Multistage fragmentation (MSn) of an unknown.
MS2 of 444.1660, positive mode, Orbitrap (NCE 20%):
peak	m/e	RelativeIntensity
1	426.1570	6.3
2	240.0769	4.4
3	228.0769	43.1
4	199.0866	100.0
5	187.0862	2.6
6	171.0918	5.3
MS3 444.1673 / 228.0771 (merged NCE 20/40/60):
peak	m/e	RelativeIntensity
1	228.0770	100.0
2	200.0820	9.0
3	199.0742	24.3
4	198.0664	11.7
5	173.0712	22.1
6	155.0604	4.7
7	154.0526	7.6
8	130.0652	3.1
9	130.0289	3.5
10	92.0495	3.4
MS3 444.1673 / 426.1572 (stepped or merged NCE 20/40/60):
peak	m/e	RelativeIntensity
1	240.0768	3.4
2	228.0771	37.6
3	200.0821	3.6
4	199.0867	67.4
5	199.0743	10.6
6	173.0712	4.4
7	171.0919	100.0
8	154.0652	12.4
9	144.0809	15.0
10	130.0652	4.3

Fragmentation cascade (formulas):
C24H22N5O4+, minus C12H12N2O2 gives C12H10N3O2+
C24H22N5O4+, minus H2O gives C24H20N5O3+
Q: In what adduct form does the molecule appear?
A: [M+H]+
Q: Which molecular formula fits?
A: C24H21N5O4
Q: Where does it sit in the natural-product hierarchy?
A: Alkaloids > Anthranilic acid alkaloids > Quinazoline alkaloids
Q: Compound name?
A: BRD-K35234321-001-01-9
Q: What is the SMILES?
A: C12CC3(O)c4ccccc4N4C(=O)C(C)N(C43)C(C)(NC1=O)c1nc3ccccc3c(=O)n12
Q: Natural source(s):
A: Aspergillus fumigatus
